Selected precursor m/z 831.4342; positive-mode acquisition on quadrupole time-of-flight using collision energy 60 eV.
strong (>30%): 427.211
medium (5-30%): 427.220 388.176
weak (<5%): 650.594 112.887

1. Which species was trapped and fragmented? [2M+Na]+
2. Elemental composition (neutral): C24H28N4O2
3. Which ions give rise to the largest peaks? 427.211 C24H28N4NaO2+
4. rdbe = 13
